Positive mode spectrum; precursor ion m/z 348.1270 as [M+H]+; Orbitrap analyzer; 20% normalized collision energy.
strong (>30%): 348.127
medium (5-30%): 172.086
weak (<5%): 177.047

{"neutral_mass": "347.1205", "formula": "C19H17N5S", "precursor_ion": "C19H18N5S+", "fragments": "177.047 C9H9N2S+, 172.086 C10H10N3+", "groups": "benzene ring; piperazine", "smiles": "c1ccc2nc(N3CCN(c4nsc5ccccc45)CC3)cnc2c1"}
